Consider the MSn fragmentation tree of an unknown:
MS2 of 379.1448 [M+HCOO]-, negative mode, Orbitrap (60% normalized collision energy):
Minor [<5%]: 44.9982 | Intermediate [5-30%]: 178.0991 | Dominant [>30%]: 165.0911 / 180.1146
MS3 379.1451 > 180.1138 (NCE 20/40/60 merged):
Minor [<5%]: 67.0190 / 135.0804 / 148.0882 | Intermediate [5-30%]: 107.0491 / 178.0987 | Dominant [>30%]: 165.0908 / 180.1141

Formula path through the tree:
C17H23N4O4S- -(C8H9NO3S)-> C9H14N3O-
1. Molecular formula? C16H22N4O2S
2. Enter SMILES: CC(NC(=O)Nc1cc(C2CCCOC2)nn1C)c1cccs1
